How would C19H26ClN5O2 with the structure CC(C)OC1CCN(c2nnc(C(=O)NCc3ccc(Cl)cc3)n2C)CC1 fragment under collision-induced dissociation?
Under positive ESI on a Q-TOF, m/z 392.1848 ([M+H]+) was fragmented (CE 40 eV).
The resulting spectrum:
| m/z | интенсивность | отнесение |
| --- | --- | --- |
| 278.0808 | 100 | C12H13ClN5O+ |
| 332.1284 | 23 | C16H19ClN5O+ |
| 304.0970 | 17 | C14H15ClN5O+ |
| 111.0675 | 8 | C4H7N4+ |
| 125.0161 | 7 | C7H6Cl+ |
| 350.1389 | 4 | C16H21ClN5O2+ |
| 137.0834 | 3 |  |
| 165.1150 | 2 |  |
CCS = 205.4
